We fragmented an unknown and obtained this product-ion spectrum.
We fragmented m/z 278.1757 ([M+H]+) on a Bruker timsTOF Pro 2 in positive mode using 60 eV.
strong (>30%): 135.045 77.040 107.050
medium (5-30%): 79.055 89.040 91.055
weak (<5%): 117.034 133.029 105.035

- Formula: C16H23NO3
- Write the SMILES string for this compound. CC(C)C1CN(Cc2cccc(C(=O)O)c2)CCCO1
